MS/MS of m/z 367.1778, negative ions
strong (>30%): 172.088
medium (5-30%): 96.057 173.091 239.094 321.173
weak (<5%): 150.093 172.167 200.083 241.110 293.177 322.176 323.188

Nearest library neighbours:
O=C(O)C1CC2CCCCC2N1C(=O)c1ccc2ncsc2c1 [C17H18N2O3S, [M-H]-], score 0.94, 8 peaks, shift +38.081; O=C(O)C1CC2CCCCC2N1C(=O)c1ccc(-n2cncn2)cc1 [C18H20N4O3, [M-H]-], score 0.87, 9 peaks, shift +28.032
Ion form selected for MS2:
[M-H]-
Neutral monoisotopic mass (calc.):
368.1848
Top-ranked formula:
C20H24N4O3
Formula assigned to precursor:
C20H23N4O3-
Annotated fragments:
321.173 C19H21N4O-, 293.177 C18H21N4-, 239.094 C13H11N4O-, 172.088 C10H10N3-, 150.093 C9H12NO-, 96.057 C4H6N3-
Identify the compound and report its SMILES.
Cc1nc(C)n(-c2ccc(C(=O)N3C(C(=O)O)CC4CCCCC43)cc2)n1
MS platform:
Bruker timsTOF Pro 2
Energy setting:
40 eV
Collision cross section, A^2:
196.3
